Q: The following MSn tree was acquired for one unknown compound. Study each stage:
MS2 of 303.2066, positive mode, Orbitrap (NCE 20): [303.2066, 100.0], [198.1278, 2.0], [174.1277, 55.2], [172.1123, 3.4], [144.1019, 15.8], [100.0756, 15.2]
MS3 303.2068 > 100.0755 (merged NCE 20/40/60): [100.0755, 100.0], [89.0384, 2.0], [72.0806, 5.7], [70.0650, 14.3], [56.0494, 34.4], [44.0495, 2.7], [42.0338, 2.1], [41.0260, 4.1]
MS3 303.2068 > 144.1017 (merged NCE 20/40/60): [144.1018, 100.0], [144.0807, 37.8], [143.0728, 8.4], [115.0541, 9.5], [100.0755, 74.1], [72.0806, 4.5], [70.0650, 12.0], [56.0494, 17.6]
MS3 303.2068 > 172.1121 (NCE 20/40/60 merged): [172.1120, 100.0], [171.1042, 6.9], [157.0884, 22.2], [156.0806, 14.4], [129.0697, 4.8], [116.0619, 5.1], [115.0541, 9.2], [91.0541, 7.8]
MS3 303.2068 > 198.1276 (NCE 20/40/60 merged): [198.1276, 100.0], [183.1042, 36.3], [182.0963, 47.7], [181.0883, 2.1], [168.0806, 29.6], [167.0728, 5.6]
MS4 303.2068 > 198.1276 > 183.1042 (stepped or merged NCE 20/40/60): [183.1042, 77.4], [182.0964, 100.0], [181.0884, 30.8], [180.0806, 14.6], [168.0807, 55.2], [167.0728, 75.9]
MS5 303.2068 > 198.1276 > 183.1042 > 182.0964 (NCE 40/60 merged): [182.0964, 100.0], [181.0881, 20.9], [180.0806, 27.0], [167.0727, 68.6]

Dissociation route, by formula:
C18H27N2O2+ -(C13H17NO)-> C5H10NO+
C18H27N2O2+ -(C11H13N)-> C7H14NO2+
C18H27N2O2+ -(C6H13NO2)-> C12H14N+
C18H27N2O2+ -(C4H11NO2)-> C14H16N+ -(CH3)-> C13H13N+ -(H)-> C13H12N+
adduct	[M+H]+
formula	C18H26N2O2
smiles	c1cc(C)cc2c(C)c(C)n(CC(O)CN3CCOCC3)c12
